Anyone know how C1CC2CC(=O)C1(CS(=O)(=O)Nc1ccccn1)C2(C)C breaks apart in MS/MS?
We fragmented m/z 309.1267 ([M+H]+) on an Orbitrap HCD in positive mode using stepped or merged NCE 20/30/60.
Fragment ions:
291.1161: 999 C15H19N2O2S+ | 309.1263: 987 C15H21N2O3S+ | 109.1007: 849 C8H13+ | 151.1113: 694 C10H15O+ | 81.0694: 673 C6H9+ | 215.0735: 519 C10H15O3S+ | 227.1540: 471 | 123.1164: 404 C9H15+
